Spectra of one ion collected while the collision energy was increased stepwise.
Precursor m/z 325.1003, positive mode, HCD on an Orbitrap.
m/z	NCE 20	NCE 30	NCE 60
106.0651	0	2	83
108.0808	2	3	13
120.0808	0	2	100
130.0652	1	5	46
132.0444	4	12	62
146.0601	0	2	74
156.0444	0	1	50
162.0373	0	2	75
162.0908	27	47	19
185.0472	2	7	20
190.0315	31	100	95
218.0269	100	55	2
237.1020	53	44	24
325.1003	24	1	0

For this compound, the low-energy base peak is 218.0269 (C11H8NO2S+) and the high-energy base peak is 120.0808 (C8H10N+).
1. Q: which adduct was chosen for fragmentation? [M+H]+
2. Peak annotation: 237.1020 C15H13N2O+; 218.0269 C11H8NO2S+; 190.0315 C10H8NOS+; 185.0472 C11H7NO2+; 162.0908 C10H12NO+; 162.0373 C9H8NS+; 156.0444 C10H6NO+; 146.0601 C9H8NO+
3. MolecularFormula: C18H16N2O2S
4. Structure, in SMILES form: Cc1ccc(N2C(=O)CCSC23C(=O)Nc2ccccc23)cc1
5. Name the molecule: 2,4'-dioxo-3'-(4-methylphenyl)-spiro[indoline-3,2'-[1,3]-thiazinane]
